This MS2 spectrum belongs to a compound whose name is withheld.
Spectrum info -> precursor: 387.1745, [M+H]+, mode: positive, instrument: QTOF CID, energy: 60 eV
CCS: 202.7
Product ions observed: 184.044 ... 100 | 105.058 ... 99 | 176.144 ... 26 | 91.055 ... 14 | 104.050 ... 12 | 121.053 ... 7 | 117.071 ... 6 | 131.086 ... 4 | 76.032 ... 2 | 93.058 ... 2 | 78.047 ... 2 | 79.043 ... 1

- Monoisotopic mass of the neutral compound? 386.1664
- Which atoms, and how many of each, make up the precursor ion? C21H27N2O3S+
- Which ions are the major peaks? 184.044 C8H10NO2S+; 176.144 C12H18N+; 105.058 C7H7N+
- Fragment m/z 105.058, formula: C7H7N+
- Neutral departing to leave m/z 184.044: C13H17NO
- Which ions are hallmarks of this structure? 91.055 = benzyl/tropylium
- MolecularFormula: C21H26N2O3S
- Number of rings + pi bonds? 10
- Detected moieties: amide; aniline nitrogen; benzene ring; piperidine
- Assigned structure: CS(=O)(=O)c1ccc(NCC(=O)N2CCC(Cc3ccccc3)CC2)cc1
